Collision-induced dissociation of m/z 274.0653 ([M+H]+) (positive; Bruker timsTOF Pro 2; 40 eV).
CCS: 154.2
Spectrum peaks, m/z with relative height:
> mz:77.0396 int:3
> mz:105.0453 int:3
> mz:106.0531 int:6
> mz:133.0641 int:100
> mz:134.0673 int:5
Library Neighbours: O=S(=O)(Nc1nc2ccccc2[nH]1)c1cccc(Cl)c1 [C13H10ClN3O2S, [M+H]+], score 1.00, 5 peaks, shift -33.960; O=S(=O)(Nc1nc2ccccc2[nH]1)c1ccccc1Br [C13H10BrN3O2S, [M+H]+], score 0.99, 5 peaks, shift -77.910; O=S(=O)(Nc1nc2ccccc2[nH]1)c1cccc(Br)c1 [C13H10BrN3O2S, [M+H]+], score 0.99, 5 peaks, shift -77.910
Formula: C13H11N3O2S
Rdbe: 10
Smiles: O=S(=O)(Nc1nc2ccccc2[nH]1)c1ccccc1
